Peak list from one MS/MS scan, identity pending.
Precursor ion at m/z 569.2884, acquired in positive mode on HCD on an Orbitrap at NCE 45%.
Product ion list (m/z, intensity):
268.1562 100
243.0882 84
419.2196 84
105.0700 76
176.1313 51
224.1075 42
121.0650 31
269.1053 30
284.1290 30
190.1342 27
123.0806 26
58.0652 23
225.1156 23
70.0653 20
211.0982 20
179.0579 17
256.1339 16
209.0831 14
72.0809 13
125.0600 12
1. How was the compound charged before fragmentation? [M+H]+
2. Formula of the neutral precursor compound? C32H36N6O4
3. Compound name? WH-4-023
4. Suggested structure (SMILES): COc1ccc(N(C(=O)Oc2c(C)cccc2C)c2ccnc(Nc3ccc(N4CCN(C)CC4)cc3)n2)c(OC)c1
